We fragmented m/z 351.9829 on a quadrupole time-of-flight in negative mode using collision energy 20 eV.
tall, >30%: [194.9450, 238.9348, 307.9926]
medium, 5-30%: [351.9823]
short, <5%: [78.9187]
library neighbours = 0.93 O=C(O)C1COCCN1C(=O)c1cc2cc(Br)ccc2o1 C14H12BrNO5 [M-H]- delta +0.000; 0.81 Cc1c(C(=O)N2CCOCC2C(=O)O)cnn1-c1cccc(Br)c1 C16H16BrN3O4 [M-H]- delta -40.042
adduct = [M-H]-
formula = C14H12BrNO5
fragments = 307.9926 C13H11BrNO3-, 194.9450 C8H4BrO-
neutral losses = CO2 (carbon dioxide) to 307.9926
smiles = O=C(O)C1COCCN1C(=O)c1cc2cccc(Br)c2o1
